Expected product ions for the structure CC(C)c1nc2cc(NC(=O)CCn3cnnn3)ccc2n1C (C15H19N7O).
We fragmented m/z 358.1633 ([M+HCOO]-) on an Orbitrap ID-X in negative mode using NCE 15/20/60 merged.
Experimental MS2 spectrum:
Major (above 30% of base peak): 312.1568,284.1507,69.0200. Moderate (5-30%): 173.0948,41.0027,44.9976,188.1183.
